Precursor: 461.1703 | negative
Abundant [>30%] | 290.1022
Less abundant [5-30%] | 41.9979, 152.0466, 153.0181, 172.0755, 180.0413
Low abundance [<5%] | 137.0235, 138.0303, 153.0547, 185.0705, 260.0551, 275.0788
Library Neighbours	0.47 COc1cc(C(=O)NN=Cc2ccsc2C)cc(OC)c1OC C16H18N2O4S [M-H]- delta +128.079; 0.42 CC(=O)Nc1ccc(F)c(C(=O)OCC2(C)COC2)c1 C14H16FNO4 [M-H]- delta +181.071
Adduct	[M-H]-
Candidate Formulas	C19H37ClFO5PS (+0.8 ppm), C15H27F4N6O4P (+1.8 ppm), C26H26N2O6 (-3.3 ppm), C20H40Cl2O3S2 (-4.4 ppm); 127 CHNOPSFCl formulas within 5 ppm
Formula	C26H26N2O6
Diagnostic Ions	41.9979 = cyanate
Smiles	COc1cc(C(=O)N(Cc2ccco2)Cc2cc3ccc(C)cc3[nH]c2=O)cc(OC)c1OC
Name	N-(2-furylmethyl)-N-[(2-hydroxy-7-methyl-3-quinolinyl)methyl]-3,4,5-trimethoxybenzamide
Instrument	Orbitrap ID-X
Collision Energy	stepped or merged NCE 20/30/60
